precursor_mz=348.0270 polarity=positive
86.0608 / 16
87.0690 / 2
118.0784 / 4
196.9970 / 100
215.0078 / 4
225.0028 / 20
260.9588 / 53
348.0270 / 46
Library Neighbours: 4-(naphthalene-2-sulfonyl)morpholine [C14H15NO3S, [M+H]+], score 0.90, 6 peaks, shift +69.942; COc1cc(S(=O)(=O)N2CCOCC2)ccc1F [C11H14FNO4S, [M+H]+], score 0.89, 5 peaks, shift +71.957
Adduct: [M+H]+
Formula: C13H18BrNO3S
Fragments: 260.9588 C9H10BrO2S+; 196.9970 C9H10Br+; 118.0784 C9H10+; 86.0608 C4H8NO+
Smiles: Cc1cc(C)c(S(=O)(=O)N2CCOCC2)c(C)c1Br
Instrument: Bruker timsTOF Pro 2
Collision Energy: 20 eV
Ccs: 166.2
